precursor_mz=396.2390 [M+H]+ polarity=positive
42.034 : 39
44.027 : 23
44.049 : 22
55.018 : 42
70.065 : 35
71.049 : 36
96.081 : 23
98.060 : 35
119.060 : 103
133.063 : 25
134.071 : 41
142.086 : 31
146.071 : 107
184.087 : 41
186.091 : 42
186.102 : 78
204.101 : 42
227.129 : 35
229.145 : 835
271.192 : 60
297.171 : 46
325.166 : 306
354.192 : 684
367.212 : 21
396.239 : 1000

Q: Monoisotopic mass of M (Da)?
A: 395.2321
Q: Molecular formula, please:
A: C22H29N5O2
Q: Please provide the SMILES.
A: CC(C)n1c(N2CC3CN(C(=O)C4CCC(=O)NC4)CC3C2)nc2ccccc21
Q: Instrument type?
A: Orbitrap ID-X, MSn scans merged into one pseudo-MS2
Q: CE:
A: merged NCE 20/40/45/60
